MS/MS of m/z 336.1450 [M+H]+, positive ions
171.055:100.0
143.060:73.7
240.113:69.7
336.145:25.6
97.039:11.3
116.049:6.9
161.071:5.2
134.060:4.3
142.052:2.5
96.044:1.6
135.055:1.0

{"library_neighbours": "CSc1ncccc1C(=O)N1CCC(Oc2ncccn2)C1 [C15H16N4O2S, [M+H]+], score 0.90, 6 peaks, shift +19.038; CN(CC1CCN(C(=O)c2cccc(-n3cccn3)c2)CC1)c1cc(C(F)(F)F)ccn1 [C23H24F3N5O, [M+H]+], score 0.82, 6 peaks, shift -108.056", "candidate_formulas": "C12H24F3NO4S (-0.3 ppm), C13H18ClN9 (+1.1 ppm), C18H17N5O2 (-1.5 ppm), C10H19ClFN9O (-2.4 ppm), C11H23F2NO8 (-4.3 ppm); 24 CHNOPSFCl formulas within 5 ppm", "formula": "C18H17N5O2", "smiles": "c1ccnc(OC2CCN(C(=O)c3cccc(-n4cccn4)c3)C2)n1", "instrument": "Orbitrap ID-X", "collision_energy": "NCE 15/20/30/60 merged"}
